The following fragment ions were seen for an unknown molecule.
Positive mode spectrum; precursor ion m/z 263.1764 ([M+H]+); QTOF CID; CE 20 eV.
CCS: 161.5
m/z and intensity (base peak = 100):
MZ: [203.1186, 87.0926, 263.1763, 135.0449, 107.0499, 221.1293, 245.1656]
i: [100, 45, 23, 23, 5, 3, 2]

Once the [M+H]+ adduct is accounted for, M = 263.1764 - 1.0073 = 262.1691 Da.
Formula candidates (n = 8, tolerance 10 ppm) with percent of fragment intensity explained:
C8H22N8S +1.2 ppm, 13%
C13H27O3P -2.5 ppm, 0%
C15H22N2O2 +3.8 ppm, 75%
C10H23ClN6 +7.1 ppm, 3%
C8H19FN8O +9.7 ppm, 56%
Second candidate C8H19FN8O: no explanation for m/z 135.0449. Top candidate C15H22N2O2: C8H7O2+.
We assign C15H22N2O2, which fits the MS/MS peaks best (+3.8 ppm; RDBE = 6).
How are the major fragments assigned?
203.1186 C12H15N2O+, loss of C3H8O
135.0449 C8H7O2+, loss of C7H16N2
107.0499 C7H7O+, loss of C8H16N2O
87.0926 C4H11N2+, loss of C11H12O2
Candidate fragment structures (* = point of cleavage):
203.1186 *c1ccccc1CC(=O)N1CCNCC1
135.0449 *Oc1ccccc1CC(*)=O
107.0499 *Cc1ccccc1O*
87.0926 *N1CCNCC1
This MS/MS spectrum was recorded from c1ccc(CC(=O)N2CCNCC2)c(OC(C)C)c1, which has the formula C15H22N2O2.
